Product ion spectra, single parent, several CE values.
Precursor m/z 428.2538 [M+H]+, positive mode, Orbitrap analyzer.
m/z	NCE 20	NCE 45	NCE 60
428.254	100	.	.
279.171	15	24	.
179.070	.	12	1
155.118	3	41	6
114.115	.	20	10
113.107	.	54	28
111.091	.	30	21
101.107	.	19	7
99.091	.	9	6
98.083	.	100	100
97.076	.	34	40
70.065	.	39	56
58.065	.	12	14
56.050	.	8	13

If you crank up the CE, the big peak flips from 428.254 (C24H34N3O4+) to 98.083 (C5H10N2+).
Suggest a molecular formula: C24H33N3O4. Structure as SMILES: c1cccc(OC)c1OCC(O)CN1CCN(CC(=O)Nc2c(C)cccc2C)CC1. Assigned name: ranolazine.
